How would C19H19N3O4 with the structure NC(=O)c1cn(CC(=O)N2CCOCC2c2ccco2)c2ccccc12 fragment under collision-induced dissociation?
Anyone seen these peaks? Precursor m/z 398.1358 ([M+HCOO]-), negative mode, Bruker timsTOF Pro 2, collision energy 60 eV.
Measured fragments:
<94.029, 0.078> "C5H4NO-"
<116.048, 0.081>
<116.051, 0.271> "C8H6N-"
<128.049, 0.217>
<130.065, 1.000> "C9H8N-"
<159.057, 0.083> "C9H7N2O-"
<171.056, 0.910> "C10H7N2O-"
<173.073, 0.074> "C10H9N2O-"
<235.086, 0.039>
CCS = 194.7
